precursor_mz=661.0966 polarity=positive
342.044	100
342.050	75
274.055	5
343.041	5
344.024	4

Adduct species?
[2M+Na]+
Provide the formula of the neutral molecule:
C12H17NO5S2
Assign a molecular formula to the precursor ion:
C24H34N2NaO10S4+
What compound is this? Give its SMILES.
COc1ccccc1S(=O)(=O)NC(CCSC)C(=O)O
MS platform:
Bruker timsTOF Pro 2
CE:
stepped 20/40 eV
Collision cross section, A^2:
240.7
